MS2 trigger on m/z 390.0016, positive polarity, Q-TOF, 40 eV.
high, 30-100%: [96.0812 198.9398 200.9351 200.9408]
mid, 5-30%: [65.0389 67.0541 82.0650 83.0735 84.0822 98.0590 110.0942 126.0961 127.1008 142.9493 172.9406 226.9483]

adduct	[M+H]+
precursor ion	C14H17BrNO5S+
formula	C14H16BrNO5S
rdbe	7
groups	carboxylic acid; sulfonamide; benzene ring; morpholine; aryl bromide
name	3-bromo-5-{5-oxa-8-azaspiro[3.5]nonane-8-sulfonyl}benzoic acid
smiles	C1CC2(C1)CN(S(=O)(=O)c1cc(Br)cc(C(=O)O)c1)CCO2
